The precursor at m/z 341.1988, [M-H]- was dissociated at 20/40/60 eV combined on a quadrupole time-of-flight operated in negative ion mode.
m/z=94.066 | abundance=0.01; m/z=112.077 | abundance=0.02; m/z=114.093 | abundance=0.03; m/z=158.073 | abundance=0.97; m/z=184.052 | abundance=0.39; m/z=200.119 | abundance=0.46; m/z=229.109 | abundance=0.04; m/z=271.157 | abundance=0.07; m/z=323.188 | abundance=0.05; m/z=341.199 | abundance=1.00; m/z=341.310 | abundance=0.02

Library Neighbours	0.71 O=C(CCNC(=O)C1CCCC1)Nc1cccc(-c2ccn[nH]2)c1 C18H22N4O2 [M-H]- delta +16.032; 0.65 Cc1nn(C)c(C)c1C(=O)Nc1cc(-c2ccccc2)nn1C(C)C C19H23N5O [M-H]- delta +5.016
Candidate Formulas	C19H26N4O2 (+1.5 ppm), C16H30ClF3N2 (+3.3 ppm), C12H23FN10O (+6.0 ppm), C13H31ClN4O4 (+7.9 ppm), C15H22N10 (+9.3 ppm); 34 CHNOPSFCl formulas within 10 ppm
Formula	C19H26N4O2
Smiles	CC(C)n1nc(-c2ccccc2)cc1NC(=O)N(C)CC(O)C1CC1
